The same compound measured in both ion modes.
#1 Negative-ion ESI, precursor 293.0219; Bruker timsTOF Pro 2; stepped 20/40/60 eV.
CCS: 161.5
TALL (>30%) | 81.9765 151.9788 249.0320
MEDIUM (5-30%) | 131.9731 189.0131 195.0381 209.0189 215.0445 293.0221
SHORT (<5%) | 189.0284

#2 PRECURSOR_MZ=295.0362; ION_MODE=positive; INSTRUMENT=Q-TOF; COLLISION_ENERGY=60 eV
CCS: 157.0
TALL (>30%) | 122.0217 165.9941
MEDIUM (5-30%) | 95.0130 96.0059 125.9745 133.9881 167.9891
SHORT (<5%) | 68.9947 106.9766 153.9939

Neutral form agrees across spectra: 294.0292 from 293.0219 as [M-H]-, 294.0289 from 295.0362 as [M+H]+.
Assigned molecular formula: C10H9F3N2O3S
Peak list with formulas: from the [M+H]+ precursor, 95.0130 C5H3O2+, 68.9947 CF3+
2D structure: O=C(O)C1(C(=O)NCc2nc(C(F)(F)F)cs2)CC1
